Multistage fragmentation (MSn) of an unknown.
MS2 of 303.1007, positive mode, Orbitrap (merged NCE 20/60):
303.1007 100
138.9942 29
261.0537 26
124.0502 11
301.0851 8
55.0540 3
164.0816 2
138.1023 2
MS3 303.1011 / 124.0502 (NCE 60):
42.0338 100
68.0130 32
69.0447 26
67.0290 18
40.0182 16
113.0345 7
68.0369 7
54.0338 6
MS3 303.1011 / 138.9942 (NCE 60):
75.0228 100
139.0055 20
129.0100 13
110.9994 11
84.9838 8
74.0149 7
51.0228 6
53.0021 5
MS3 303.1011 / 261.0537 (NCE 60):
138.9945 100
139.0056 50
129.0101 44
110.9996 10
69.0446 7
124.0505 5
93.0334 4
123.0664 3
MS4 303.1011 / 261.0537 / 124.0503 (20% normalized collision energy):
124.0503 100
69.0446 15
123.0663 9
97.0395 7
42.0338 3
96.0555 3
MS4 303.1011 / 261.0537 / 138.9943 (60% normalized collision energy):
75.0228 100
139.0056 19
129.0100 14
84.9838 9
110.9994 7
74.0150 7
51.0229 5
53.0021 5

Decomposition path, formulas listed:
C15H16ClN4O+, minus C10H10ClN gives C5H6N3O+
C15H16ClN4O+, minus C8H12N4 gives C7H4ClO+
C15H16ClN4O+, minus C3H6 gives C12H10ClN4O+, minus C7H4ClN gives C5H6N3O+
C15H16ClN4O+, minus C3H6 gives C12H10ClN4O+, minus C5H6N4 gives C7H4ClO+
Adduct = [M+H]+
Formula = C15H15ClN4O
Smiles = O=C(Nc1cnc(N2CCCC2)nc1)c1cccc(Cl)c1
Name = 3-CHLORO-N-[2-(PYRROLIDIN-1-YL)PYRIMIDIN-5-YL]BENZAMIDE
